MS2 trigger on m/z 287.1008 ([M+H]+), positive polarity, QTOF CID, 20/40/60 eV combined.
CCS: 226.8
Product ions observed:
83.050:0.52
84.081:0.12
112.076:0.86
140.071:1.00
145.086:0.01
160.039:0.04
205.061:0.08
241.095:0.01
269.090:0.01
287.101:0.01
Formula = C13H13F3N2O2
Smiles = O=C(CNC(=O)C1CCC1)Nc1ccc(F)c(F)c1F
Name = 2-(cyclobutylformamido)-N-(2,3,4-trifluorophenyl)acetamide
